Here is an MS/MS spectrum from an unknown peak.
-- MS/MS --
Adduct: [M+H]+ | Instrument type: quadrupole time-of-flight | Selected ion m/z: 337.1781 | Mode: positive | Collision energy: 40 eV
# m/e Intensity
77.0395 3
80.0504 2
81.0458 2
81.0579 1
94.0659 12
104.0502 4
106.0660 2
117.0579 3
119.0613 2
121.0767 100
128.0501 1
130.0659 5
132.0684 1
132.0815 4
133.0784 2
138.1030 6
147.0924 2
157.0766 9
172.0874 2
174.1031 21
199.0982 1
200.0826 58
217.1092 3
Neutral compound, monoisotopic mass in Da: 336.1699. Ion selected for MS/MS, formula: C18H21N6O+. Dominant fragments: 200.0826 C11H10N3O+, 174.1031 C10H12N3+, 121.0767 C7H9N2+. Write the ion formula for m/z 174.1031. C10H12N3+. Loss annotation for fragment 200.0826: C7H11N3. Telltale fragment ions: 77.0395 = phenyl. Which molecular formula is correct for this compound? C18H20N6O. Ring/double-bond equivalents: 12. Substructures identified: urea; benzene ring; pyrazole. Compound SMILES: Cc1cn(-c2ccccc2)nc1NC(=O)NC1CCc2[nH]ncc2C1.
